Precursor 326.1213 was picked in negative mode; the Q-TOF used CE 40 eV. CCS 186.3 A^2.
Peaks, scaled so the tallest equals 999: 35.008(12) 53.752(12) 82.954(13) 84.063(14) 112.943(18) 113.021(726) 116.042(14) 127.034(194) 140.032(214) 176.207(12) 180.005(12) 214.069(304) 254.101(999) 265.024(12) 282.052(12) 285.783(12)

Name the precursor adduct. [M-H]-
Formula: C16H19F2NO4
Structure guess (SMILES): O=C(O)CCN(Cc1ccc(F)c(F)c1)C(=O)CC1CCOC1
